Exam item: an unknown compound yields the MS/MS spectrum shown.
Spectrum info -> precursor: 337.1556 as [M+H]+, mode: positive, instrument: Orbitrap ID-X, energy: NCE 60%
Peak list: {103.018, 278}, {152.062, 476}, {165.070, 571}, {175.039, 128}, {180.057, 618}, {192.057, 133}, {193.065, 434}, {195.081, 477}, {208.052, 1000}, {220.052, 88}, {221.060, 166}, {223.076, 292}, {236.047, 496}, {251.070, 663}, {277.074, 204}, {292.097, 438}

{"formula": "C20H20N2O3", "groups": "ketone; methoxy; benzene ring; furan", "smiles": "COc1ccc2occ(C(=O)c3ccc(N=C(C)N(C)C)cc3)c2c1"}
